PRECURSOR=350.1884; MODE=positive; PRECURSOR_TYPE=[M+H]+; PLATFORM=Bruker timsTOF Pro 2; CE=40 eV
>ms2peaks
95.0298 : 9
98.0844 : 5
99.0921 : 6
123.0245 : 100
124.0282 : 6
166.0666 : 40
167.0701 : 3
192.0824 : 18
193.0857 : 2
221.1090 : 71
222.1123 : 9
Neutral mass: 349.1802. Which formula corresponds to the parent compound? C18H24FN3O3. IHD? 8. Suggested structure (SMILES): O=C(CN1CCN(C(=O)c2cccc(F)c2)CC1)NCC1CCCO1.
